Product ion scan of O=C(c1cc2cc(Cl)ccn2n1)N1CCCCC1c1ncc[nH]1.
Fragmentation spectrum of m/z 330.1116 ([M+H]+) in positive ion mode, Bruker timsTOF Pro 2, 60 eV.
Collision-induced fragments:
"M/Z","Abund [%]","ion"
"81.045","8","C4H5N2+"
"106.053","6","C6H6N2+"
"107.060","9","C6H7N2+"
"115.030","7","C7H3N2+"
"116.038","34",""
"119.061","11","C7H7N2+"
"123.996","82",""
"133.077","4","C8H9N2+"
"135.093","8",""
"151.007","90","C7H4ClN2+"
"169.017","4",""
"179.002","100","C8H4ClN2O+"
